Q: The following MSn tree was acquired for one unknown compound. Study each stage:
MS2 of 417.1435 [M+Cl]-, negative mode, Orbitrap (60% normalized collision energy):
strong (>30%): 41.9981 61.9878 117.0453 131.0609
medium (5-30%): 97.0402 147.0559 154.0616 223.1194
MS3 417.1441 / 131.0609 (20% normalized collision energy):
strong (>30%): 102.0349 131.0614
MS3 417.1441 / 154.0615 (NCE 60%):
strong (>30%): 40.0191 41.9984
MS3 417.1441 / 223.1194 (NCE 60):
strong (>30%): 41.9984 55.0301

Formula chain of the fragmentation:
C19H22ClN6O3-, minus C11H15ClN4O3 gives C8H7N2-
C19H22ClN6O3-, minus C13H14ClN3O gives C6H8N3O2-
C19H22ClN6O3-, minus C9H7ClN2O gives C10H15N4O2-
FORMULA: C19H22N6O3
SMILES: Cn1c(N2CCC(NC(=O)Cn3cnc4ccccc43)C2)cc(=O)n(C)c1=O
